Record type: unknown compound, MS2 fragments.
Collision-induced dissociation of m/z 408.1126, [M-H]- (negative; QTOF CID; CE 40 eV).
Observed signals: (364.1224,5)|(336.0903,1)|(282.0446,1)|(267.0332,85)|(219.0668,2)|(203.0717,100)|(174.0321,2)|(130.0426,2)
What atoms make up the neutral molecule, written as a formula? C19H23NO7S
Enter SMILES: CCOC(=O)c1oc2ccc(S(=O)(=O)N3CCCCCC3C(=O)O)cc2c1C
